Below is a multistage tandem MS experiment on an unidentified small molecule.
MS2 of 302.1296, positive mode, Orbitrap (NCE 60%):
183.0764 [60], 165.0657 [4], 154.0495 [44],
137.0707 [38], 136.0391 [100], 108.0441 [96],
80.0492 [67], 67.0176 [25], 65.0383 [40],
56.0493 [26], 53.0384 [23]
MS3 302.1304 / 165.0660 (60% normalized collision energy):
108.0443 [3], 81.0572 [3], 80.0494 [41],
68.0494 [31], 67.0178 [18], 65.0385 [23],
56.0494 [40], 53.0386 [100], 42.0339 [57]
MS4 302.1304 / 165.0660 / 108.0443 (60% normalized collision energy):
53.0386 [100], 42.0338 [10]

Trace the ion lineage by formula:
C16H17FN3O2+, minus C8H8FN gives C8H9N2O2+, minus C2H3NO gives C6H6NO+
ADDUCT: [M+H]+
FORMULA: C16H16FN3O2
SMILES: Cc1nn(C)c(=O)c(C(=O)N2CCc3cccc(F)c32)c1C
